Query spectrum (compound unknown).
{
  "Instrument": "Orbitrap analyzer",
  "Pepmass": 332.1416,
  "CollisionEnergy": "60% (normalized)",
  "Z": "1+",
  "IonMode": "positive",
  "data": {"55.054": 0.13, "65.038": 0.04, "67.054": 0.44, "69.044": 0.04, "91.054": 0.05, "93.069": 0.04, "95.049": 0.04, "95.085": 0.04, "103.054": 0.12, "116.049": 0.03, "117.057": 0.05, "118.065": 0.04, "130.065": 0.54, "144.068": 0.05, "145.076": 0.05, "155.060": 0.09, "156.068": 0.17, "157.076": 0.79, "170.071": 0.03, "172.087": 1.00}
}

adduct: [M+H]+
neutral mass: 331.1354
precursor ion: C17H22N3O2S+
fragments: 172.087 C10H10N3+, 157.076 C10H9N2+, 156.068 C10H8N2+, 155.060 C10H7N2+, 145.076 C9H9N2+, 91.054 C7H7+, 67.054 C5H7+, 55.054 C4H7+
diagnostic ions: 91.054 = benzyl/tropylium
formula: C17H21N3O2S
rdbe: 9
groups: sulfonamide, benzene ring, imidazole
smiles: O=S(=O)(CC1CC2(CC2)C1)NCc1ccccc1-n1ccnc1
